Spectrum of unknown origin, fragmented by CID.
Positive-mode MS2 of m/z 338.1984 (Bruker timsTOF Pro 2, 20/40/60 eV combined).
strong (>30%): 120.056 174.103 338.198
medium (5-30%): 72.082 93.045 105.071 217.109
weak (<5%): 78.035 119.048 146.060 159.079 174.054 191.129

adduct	[M+H]+
formula	C19H23N5O
smiles	c1(C(NC(=O)NCc2ccc(C)cc2)C(C)C)nnc2ccccn12
name	3-(2-methyl-1-{[1,2,4]triazolo[4,3-a]pyridin-3-yl}propyl)-1-[(4-methylphenyl)methyl]urea
